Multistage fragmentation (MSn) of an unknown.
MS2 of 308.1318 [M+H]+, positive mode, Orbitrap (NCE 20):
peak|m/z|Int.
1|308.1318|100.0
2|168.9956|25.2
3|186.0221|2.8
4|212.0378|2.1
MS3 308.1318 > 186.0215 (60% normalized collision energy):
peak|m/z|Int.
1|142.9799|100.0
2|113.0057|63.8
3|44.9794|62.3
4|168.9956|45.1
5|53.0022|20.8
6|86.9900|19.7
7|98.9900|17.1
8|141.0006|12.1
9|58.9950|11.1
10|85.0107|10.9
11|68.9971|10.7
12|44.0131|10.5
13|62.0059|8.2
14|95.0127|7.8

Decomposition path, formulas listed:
C16H22NO3S+ -(C9H14)-> C7H8NO3S+
FORMULA	C16H21NO3S
SMILES	CC1CC2CCCCC2N1C(=O)c1scc2c1OCCO2
